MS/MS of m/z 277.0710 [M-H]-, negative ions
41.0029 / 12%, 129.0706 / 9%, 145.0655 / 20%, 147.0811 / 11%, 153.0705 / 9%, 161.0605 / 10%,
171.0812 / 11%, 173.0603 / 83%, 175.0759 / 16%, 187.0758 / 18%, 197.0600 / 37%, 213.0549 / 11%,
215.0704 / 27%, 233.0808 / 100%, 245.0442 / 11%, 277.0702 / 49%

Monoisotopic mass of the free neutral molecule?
278.0790
Neutral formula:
C14H14O6
npclassifier:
Shikimates and Phenylpropanoids > Coumarins > Isocoumarins
SMILES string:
CC12CC(O)C(O)C=C1c1cc(O)cc(O)c1C(=O)O2
Which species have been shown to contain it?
Alternaria alternata
Instrument:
Orbitrap ID-X
Which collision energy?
NCE 45%
